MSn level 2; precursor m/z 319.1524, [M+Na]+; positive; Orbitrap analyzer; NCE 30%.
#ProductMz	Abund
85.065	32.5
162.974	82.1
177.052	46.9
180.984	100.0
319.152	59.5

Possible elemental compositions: C17H28S2 (-0.2 ppm), C17H20N4O (-1.8 ppm), C12H20F4N4 (+2.6 ppm), C16H24O5 (+2.7 ppm), C9H22ClFN8 (-2.8 ppm); 10 CHNOPSFCl formulas within 5 ppm. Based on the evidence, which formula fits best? C16H24O5. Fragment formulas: 177.052 C8H10NaO3+; 85.065 C5H9O+. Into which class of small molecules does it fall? Organic oxygen compounds > Organooxygen compounds > Alcohols and polyols. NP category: Terpenoids / Meroterpenoids / Miscellaneous meroterpenoids. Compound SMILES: COC1C(=O)CCC2(CO2)C1(O)C1(C)OC1CC=C(C)C. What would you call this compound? Ovalicin. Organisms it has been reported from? Pseudallescheria boydii.
